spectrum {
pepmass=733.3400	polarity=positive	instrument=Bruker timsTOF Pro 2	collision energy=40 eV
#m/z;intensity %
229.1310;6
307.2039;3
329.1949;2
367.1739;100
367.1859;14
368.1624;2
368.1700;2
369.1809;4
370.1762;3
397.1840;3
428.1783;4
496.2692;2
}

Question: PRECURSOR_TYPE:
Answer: [2M+H]+
Question: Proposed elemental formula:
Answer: C18H21F3N4O
Question: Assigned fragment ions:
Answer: 367.1739 C18H22F3N4O+
Question: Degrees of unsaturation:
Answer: 9
